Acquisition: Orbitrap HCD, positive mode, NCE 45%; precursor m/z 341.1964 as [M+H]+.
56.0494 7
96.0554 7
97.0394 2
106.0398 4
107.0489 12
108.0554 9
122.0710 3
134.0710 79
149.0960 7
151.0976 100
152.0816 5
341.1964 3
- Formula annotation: C19H24N4O2
- Elemental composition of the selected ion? C19H25N4O2+
- Which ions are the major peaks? 151.0976 C7H11N4+, 134.0710 C7H8N3+, 107.0489 C7H7O+
- double_bond_equivalents: 10
- Output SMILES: CCCOc1ccc(CCC(=O)N2CC(Nc3ncccn3)C2)cc1
